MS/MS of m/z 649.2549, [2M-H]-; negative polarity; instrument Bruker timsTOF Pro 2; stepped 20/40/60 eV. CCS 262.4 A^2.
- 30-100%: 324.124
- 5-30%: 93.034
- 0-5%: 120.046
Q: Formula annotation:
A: C19H19NO4
Q: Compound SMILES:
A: O=C(O)c1cccc(C(=O)N2CCC(Oc3ccccc3)CC2)c1
